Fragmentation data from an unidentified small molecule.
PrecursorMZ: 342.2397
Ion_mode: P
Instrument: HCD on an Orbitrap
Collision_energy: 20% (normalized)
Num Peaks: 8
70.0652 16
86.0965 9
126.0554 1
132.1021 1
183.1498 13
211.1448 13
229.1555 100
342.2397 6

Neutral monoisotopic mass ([M+H]+): 342.2397 - 1.0073 = 341.2324 Da
Exam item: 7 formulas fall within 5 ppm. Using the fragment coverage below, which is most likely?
C10H31N9O2S +0.8 ppm, 91%
C17H31N3O4 +2.8 ppm, 100%
C15H33F2N3OS +3.5 ppm, 82%
Preferred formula C17H31N3O4 -- +2.8 ppm, RDBE 4, strongest fragment support.
Top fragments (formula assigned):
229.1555 C11H21N2O3+, loss of C6H11NO
211.1448 C11H19N2O2+, loss of C6H13NO2
183.1498 C10H19N2O+, loss of C7H13NO3
86.0965 C5H12N+, loss of C12H20N2O4; leucine/isoleucine immonium
70.0652 C4H8N+, loss of C13H24N2O4; pyrrolinium (proline/pyrrolidine immonium)
Fragment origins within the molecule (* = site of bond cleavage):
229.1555 *N1CCCC1C(=O)NC(C(=O)O)C(C)CC
211.1448 *C(=O)C1CCCN1C(=O)C(N)C(C)CC
183.1498 *C1CCCN1C(=O)C(N)C(C)CC
86.0965 *C(N)C(C)CC
We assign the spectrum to diprotin A, formula C17H31N3O4, SMILES CCC(C)C(N)C(=O)N1CCCC1C(=O)NC(C(=O)O)C(C)CC.
What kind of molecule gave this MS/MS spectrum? Organic acids and derivatives > Carboxylic acids and derivatives > Amino acids, peptides, and analogues
